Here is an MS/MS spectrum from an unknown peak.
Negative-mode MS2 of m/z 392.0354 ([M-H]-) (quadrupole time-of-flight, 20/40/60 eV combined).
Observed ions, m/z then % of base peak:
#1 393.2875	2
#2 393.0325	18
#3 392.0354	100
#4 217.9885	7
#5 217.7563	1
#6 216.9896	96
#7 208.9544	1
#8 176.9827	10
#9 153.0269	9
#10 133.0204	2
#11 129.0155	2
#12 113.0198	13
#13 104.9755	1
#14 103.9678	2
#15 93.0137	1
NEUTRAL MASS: 393.0417
PRECURSOR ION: C17H12F2N3O2S2-
FRAGMENTS: 176.9827 C6H3F2O2S-
FORMULA: C17H13F2N3O2S2
RDBE: 12
GROUPS: sulfonamide, benzene ring, aryl fluoride
SMILES: O=S(=O)(Nc1nnc(C2(c3ccccc3)CC2)s1)c1ccc(F)c(F)c1
